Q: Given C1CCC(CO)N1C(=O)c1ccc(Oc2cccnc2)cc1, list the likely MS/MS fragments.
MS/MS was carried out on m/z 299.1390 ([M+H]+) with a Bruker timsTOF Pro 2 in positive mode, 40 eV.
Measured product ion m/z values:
S, over 30% | 198.0556
M, 5 to 30% | 115.0547, 141.0579, 142.0655, 170.0604
W, up to 5% | 160.1132
